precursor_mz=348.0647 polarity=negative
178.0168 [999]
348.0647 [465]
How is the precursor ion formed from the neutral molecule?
[M-H]-
Which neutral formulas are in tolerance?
C8H18ClFN5O5P (+0.5 ppm), C10H22Cl2N3O4P (-1.5 ppm), C18H12ClN5O (-3.0 ppm), C13H9F2N7O3 (-4.3 ppm); 51 CHNOPSFCl formulas within 5 ppm
What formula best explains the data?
C18H12ClN5O
In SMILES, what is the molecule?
c1cc(Cl)ccc1-n1cnc(C(=O)Nc2cccc3ncccc23)n1
Instrument:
Orbitrap ID-X
Which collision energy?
NCE 20%
